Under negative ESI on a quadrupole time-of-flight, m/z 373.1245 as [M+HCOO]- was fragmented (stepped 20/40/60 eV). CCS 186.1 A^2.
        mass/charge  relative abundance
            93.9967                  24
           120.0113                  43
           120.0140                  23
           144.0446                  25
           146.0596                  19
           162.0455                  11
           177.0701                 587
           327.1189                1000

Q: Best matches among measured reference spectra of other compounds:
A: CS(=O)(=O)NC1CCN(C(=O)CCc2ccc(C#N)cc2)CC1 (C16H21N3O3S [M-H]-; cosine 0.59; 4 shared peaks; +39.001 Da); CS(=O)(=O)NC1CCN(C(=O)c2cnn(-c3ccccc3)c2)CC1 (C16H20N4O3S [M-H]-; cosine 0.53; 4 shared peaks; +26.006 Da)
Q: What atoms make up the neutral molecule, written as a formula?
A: C15H21FN2O3S
Q: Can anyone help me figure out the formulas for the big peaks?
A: 327.1189 C15H20FN2O3S-, 177.0701 C6H13N2O2S-
Q: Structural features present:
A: amide; sulfonamide; benzene ring; piperidine; aryl fluoride
Q: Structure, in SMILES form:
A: CS(=O)(=O)NC1CCN(C(=O)CCc2ccccc2F)CC1
